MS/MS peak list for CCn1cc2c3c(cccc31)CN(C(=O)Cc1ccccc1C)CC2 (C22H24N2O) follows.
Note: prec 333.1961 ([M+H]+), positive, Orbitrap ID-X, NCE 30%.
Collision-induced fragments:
(84.0807,0.07)
(105.0699,0.19) <C8H9+>
(172.1122,0.49) <C12H14N+>
(174.1279,0.10) <C12H16N+>
(184.1122,0.32) <C13H14N+>
(200.1308,0.04) <C13H16N2+>
(201.1387,1.00) <C13H17N2+>
(202.1227,0.02)
(333.1961,0.24) <C22H25N2O+>
